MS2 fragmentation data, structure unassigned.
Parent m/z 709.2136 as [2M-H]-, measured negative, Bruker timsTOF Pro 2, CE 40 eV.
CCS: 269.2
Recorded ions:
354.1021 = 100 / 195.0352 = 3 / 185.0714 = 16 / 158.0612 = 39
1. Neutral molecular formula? C17H17N5O2S
2. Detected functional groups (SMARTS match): amide; benzene ring
3. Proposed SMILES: Cc1ccc(-n2ccc(=O)c(C(=O)Nc3nnc(C(C)C)s3)n2)cc1
